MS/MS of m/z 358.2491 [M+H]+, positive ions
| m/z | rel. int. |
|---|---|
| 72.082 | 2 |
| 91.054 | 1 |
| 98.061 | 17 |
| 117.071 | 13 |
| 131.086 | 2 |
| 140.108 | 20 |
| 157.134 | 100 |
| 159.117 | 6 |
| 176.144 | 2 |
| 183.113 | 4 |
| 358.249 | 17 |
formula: C21H31N3O2
smiles: CCCN1CC(CNC(=O)NCC2CCc3ccccc3CC2)CC1=O
instrument: Bruker timsTOF Pro 2
collision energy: stepped 20/40/60 eV
ccs: 182.4
